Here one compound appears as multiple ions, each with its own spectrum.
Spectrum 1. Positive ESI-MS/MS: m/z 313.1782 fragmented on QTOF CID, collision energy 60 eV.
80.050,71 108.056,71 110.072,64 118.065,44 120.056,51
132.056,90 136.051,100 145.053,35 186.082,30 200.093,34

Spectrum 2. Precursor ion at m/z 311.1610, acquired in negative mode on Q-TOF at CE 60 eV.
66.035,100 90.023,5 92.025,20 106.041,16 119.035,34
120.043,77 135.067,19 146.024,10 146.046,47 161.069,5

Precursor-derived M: 312.1709 from 313.1782 as [M+H]+; 312.1683 from 311.1610 as [M-H]-.
FORMULA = C16H20N6O
FRAGMENTS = from the [M+H]+ precursor, 136.051 C6H6N3O+; 132.056 C7H6N3+; 110.072 C5H8N3+; 108.056 C5H6N3+; 80.050 C5H6N+
SMILES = Cn1cc(-c2nn(C)cc2NC(=O)CCCn2cccc2)cn1
